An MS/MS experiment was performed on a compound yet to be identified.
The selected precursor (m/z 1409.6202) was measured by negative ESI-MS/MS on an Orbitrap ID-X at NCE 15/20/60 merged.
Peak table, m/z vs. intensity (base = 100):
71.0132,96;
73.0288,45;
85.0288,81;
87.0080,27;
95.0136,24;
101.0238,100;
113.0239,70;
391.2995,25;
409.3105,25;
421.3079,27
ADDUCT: [M+HCOO]-
FORMULA: C64H100O31
CLASS: Lipids and lipid-like molecules / Prenol lipids
NAME: Tubeimoside III
SMILES: CC1OC2OC3C(OCC(O)C3O)OC(=O)C34CCC(C)(C)CC3C3=CCC5C6(C)CC(O)C(OC7OC(CO)C(O)C(O)C7OC7OC(COC(=O)CC(C)(O)CC(=O)OC1C(OC1OCC(O)C(O)C1O)C2O)C(O)C(O)C7O)C(C)(CO)C6CCC5(C)C3(C)CC4O
